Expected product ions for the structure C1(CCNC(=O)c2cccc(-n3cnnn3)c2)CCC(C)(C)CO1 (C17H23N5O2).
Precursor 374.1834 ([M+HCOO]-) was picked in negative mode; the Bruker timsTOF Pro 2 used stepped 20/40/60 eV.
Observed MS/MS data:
DOMINANT	300.1713 328.1777
INTERMEDIATE	117.0453 172.0513
MINOR	116.0371 145.0514 160.0510
